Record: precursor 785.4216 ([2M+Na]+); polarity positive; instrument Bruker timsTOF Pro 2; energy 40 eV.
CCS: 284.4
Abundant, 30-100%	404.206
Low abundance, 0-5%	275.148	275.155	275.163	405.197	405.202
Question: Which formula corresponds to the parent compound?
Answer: C21H27N5O2
Question: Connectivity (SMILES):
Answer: C(COC)N1C(=O)CC(CNCc2cccc3cc[nH]c23)C1c1cnn(C)c1
